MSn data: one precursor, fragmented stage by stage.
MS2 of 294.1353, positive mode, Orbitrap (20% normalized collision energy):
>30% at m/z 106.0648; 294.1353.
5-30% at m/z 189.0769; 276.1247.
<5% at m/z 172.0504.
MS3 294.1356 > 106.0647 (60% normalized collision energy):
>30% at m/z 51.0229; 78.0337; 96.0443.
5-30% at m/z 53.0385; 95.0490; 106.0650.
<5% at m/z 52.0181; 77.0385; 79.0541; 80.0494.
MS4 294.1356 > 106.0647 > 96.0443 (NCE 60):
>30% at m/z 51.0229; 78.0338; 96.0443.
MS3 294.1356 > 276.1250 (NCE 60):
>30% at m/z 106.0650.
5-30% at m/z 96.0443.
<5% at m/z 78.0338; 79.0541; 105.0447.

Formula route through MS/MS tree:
C16H16N5O+ -(C9H8N4O)-> C7H8N+
C16H16N5O+ -(H2O)-> C16H14N5+
{"adduct": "[M+H]+", "formula": "C16H15N5O", "smiles": "CC(NC(=O)c1cnn(-c2ccccc2)n1)c1ccccn1"}
